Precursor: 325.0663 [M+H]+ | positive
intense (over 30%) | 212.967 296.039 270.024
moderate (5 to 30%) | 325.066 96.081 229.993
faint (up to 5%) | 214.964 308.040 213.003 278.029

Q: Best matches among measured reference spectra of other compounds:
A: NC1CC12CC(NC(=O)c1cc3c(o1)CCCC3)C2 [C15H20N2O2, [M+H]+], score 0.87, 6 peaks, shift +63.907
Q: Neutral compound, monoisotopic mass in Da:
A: 324.0586
Q: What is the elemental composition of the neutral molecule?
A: C13H17BrN4O
Q: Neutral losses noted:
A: H3N (ammonia) to 308.040
Q: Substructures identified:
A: amide, primary amine, pyrazole, aryl bromide
Q: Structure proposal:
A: NC1CC12CC(NC(=O)c1nn3c(c1Br)CCC3)C2
Q: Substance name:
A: N-{1-aminospiro[2.3]hexan-5-yl}-3-bromo-4H,5H,6H-pyrrolo[1,2-b]pyrazole-2-carboxamide
Q: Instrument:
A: Bruker timsTOF Pro 2
Q: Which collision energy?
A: 20 eV
Q: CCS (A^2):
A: 168.2
